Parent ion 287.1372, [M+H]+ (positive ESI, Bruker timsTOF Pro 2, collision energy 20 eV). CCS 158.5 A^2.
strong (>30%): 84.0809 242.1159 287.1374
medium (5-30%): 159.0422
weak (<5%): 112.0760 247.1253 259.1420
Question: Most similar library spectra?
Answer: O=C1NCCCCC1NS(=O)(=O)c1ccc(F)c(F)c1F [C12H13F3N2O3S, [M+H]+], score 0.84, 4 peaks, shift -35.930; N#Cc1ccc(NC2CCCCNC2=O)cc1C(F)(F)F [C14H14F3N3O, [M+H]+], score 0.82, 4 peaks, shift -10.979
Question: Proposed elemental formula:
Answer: C14H17F3N2O
Question: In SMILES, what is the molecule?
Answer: C1(NCc2ccccc2C(F)(F)F)CCCCNC1=O
